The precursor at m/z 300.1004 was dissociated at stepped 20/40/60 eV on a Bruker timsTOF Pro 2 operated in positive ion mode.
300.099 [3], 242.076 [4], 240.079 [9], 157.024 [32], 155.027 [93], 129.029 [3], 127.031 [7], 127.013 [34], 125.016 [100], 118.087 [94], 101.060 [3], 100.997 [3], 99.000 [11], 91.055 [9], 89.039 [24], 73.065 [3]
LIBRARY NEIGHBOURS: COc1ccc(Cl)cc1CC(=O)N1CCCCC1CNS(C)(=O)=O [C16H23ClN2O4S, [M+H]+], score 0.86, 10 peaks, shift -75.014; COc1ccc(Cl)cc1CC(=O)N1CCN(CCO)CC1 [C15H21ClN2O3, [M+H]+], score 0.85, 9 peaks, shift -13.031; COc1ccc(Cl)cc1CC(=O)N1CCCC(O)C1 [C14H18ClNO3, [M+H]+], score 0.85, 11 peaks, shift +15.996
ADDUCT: [M+H]+
CANDIDATE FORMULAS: C14H18ClNO4 (+2.3 ppm), C20H13NO2 (-5.0 ppm), C15H19ClFNS (+6.8 ppm), C7H14F5N3O4 (+8.9 ppm); 43 CHNOPSFCl formulas within 10 ppm
FORMULA: C14H18ClNO4
FRAGMENTS: 155.027 C8H8ClO+; 125.016 C7H6Cl+; 118.087 C5H12NO2+
DIAGNOSTIC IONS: 125.016 = chlorobenzyl, 91.055 = benzyl/tropylium
GROUPS: ester, amide, methoxy, benzene ring, aryl chloride
SMILES: COC(=O)C(C)(C)NC(=O)Cc1cc(Cl)ccc1OC
NAME: methyl 2-[2-(5-chloro-2-methoxyphenyl)acetamido]-2-methylpropanoate
